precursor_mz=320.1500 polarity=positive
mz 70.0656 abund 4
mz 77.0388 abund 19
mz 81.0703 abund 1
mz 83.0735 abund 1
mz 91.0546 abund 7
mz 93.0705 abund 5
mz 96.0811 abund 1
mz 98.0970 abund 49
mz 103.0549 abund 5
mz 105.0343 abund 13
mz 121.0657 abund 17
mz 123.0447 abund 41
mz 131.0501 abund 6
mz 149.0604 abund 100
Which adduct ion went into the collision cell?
[M+H]+
Monoisotopic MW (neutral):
319.1420
Candidate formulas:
C8H23F2N7S2 (+0.9 ppm), C14H22FNO6 (-1.2 ppm), C17H21NO5 (+2.4 ppm), C12H22ClF4N3 (-3.5 ppm), C8H20F3N7OS (+7.9 ppm); 32 CHNOPSFCl formulas within 10 ppm
Formula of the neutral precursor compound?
C17H21NO5
Parent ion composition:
C17H22NO5+
What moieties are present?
carboxylic acid, amide, benzene ring, piperidine
So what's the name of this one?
1-[2-(2,3-dihydro-1,4-benzodioxin-6-yl)acetyl]-3-methylpiperidine-3-carboxylic acid
Putative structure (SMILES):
CC1(C(=O)O)CCCN(C(=O)Cc2ccc3c(c2)OCCO3)C1
Instrument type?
Bruker timsTOF Pro 2
Which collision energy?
60 eV
CCS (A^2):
174.2
